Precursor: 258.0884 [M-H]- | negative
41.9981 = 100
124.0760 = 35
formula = C13H13N3O3
fragments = 41.9981 CNO-
instrument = Orbitrap ID-X
collision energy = 45% (normalized)
